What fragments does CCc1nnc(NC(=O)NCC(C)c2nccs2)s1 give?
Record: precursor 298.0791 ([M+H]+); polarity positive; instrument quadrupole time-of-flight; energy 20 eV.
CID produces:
tall: 130.0438 [C4H8N3S+], 143.0643 [C6H11N2S+], 156.0230 [C5H6N3OS+], 169.0435 [C7H9N2OS+] | medium: 114.0372 [C5H8NS+] | short: 126.0378 [C6H8NS+], 158.0191, 171.0395, 298.0799 [C11H16N5OS2+]
